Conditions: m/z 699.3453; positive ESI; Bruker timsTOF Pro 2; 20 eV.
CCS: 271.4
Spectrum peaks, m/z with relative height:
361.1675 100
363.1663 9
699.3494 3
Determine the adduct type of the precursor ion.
[2M+Na]+
Formula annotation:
C16H26N4O2S
